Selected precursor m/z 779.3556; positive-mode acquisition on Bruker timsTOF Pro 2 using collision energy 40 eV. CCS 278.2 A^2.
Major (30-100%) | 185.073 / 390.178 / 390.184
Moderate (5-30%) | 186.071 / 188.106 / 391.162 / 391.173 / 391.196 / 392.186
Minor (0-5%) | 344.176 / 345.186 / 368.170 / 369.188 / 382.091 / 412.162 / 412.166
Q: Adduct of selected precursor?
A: [2M+H]+
Q: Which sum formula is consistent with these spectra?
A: C23H23N3O3
Q: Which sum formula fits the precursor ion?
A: C46H47N6O6+
Q: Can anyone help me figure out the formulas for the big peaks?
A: 188.106 C12H14NO+, 185.073 C11H9N2O+
Q: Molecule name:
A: 1-[4-(5-methyl-1H-pyrazol-1-yl)benzoyl]-4-phenylpiperidine-4-carboxylic acid
Q: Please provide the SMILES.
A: Cc1ccnn1-c1ccc(C(=O)N2CCC(C(=O)O)(c3ccccc3)CC2)cc1
